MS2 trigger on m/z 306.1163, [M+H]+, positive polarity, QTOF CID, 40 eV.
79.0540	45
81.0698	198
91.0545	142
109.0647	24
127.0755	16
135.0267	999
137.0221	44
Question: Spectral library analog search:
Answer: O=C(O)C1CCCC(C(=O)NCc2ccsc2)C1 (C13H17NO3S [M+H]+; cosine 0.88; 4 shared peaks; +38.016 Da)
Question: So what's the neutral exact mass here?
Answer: 305.1086
Question: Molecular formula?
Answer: C16H19NO3S
Question: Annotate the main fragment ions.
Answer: 135.0267 C8H7S+, 91.0545 C7H7+, 81.0698 C6H9+
Question: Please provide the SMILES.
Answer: c12ccccc1SCC2C(=O)NC1CCC(C(=O)O)CC1
